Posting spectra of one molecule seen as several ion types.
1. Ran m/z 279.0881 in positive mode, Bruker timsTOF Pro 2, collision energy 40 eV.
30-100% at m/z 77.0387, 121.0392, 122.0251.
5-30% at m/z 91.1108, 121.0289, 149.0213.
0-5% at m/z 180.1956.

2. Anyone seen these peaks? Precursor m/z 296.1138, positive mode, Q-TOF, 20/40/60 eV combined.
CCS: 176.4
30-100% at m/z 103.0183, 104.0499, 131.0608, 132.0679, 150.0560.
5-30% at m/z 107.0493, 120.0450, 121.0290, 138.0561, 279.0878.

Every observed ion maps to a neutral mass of 295.1074 from 279.0881 as [M+H-NH3]+; 295.1065 from 296.1138 as [M+H]+.
formula	C15H13N5O2
fragments	from the [M+H-NH3]+ precursor, 121.0289 C7H5O2+; 77.0387 C6H5+
smiles	NC(=O)c1ccc(OCc2nnnn2-c2ccccc2)cc1
